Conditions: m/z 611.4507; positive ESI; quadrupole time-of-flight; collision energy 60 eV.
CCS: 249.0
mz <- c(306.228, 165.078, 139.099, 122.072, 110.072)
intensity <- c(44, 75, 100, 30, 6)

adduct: [2M+H]+
formula: C16H27N5O
fragments: 306.228 C16H28N5O+, 165.078 C7H9N4O+, 139.099 C6H11N4+
smiles: CC(C)CC1(CNC(=O)NCc2nnc3n2CCC3)CCC1
name: 3-{[1-(2-methylpropyl)cyclobutyl]methyl}-1-({5H,6H,7H-pyrrolo[2,1-c][1,2,4]triazol-3-yl}methyl)urea
